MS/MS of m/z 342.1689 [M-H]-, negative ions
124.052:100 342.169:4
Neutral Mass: 343.1757
Candidate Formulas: C16H21N7O2 (+1.5 ppm), C15H31ClFNO2S (+4.0 ppm), C20H25NO4 (-6.4 ppm), C14H20F3N7 (+8.6 ppm); 41 CHNOPSFCl formulas within 10 ppm
Formula: C16H21N7O2
Fragments: 124.052 C5H6N3O-
Smiles: O=C(NCCC(=O)N1CCN(c2ncccn2)CC1)c1cc(C)n[nH]1
Name: 3-methyl-N-{3-oxo-3-[4-(pyrimidin-2-yl)piperazin-1-yl]propyl}-1H-pyrazole-5-carboxamide
Instrument: Bruker timsTOF Pro 2
Collision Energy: 20 eV
Ccs: 182.0
